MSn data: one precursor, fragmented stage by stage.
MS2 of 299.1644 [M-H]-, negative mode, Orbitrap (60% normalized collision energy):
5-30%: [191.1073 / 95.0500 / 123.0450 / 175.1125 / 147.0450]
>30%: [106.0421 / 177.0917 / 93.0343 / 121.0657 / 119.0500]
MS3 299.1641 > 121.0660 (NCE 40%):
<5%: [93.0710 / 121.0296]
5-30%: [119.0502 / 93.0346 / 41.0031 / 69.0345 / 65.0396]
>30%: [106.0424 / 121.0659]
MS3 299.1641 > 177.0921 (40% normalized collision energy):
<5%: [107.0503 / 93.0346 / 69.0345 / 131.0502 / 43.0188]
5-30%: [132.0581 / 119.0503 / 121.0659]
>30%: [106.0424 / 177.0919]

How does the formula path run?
C19H23O3- -(C11H14O2)-> C8H9O-
C19H23O3- -(C8H10O)-> C11H13O2-
- Anyone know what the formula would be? C19H24O3
- Output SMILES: Oc1ccc(CCCCC(O)CCc2ccc(O)cc2)cc1
- Proper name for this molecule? (+)-Centrolobol
- Where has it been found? Parthenocissus tricuspidata, Acer maximowiczianum, Centrolobium tomentosum and 5 more
